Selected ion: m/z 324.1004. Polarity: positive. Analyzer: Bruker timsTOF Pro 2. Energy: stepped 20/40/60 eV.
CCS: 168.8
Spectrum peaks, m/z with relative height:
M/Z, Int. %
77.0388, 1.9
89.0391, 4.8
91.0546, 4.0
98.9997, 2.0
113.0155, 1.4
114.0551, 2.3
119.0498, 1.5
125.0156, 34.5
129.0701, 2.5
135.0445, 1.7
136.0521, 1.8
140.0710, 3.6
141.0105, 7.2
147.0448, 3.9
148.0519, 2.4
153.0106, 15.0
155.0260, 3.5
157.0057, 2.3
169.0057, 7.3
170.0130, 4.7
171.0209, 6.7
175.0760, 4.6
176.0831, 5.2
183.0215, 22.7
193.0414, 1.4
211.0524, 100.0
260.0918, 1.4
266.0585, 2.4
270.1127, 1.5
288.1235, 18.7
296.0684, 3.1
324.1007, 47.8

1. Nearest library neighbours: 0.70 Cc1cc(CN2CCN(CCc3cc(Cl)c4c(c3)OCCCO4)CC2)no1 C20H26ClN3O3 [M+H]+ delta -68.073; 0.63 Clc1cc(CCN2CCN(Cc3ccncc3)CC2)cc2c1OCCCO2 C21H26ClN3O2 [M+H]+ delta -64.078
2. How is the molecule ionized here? [M+H]+
3. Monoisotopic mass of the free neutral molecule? 323.0924
4. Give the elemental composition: C16H18ClNO4
5. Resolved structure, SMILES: CC1CC(=O)N(CCc2cc(Cl)c3c(c2)OCCCO3)C1=O
